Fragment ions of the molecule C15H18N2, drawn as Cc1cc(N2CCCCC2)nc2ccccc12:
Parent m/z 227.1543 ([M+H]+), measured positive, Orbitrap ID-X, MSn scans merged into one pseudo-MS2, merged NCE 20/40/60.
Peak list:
abundant (> 30 %)	227.155 [C15H19N2+] / 197.108 [C13H13N2+] / 171.092 [C11H11N2+]
less abundant (5–30 %)	181.076 / 159.092 [C10H11N2+] / 142.065 [C10H8N+] / 115.054
